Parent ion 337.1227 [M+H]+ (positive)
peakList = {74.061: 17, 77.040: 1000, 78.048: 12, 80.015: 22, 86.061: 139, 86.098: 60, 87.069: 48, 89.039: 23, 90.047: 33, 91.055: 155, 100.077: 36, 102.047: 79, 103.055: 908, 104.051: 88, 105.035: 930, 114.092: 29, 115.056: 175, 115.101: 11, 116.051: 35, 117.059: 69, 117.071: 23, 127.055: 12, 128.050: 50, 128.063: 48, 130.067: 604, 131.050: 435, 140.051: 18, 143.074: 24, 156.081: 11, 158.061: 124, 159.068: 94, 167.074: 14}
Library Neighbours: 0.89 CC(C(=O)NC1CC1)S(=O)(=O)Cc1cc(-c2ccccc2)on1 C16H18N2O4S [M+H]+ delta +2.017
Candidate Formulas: C16H17F5O2 (+1.6 ppm), C16H20N2O4S (+3.1 ppm), C10H21N6O3PS (+6.2 ppm), C12H13F5N6 (+9.6 ppm); 79 CHNOPSFCl formulas within 10 ppm
Formula: C16H20N2O4S
Precursor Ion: C16H21N2O4S+
Fragments: 159.068 C10H9NO+; 158.061 C10H8NO+; 130.067 C9H8N+; 128.050 C9H6N+; 117.059 C8H7N+; 86.098 C5H12N+; 86.061 C4H8NO+; 77.040 C6H5+
Smiles: C(c1cc(-c2ccccc2)on1)S(=O)(=O)C(C)C(=O)NCCC
Instrument: Bruker timsTOF Pro 2
Collision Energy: 60 eV
Ccs: 180.1
